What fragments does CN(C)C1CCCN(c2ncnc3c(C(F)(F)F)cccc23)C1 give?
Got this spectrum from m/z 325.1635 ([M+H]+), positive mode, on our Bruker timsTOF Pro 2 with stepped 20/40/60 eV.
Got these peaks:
157.0639 4 C9H7N3+
177.0261 19 C9H3F2N2+
197.0325 12 C9H4F3N2+
226.0590 28 C10H7F3N3+
238.0589 15 C11H7F3N3+
252.0746 19 C12H9F3N3+
280.1061 100 C14H13F3N3+
325.1640 54 C16H20F3N4+
CCS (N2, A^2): 171.5
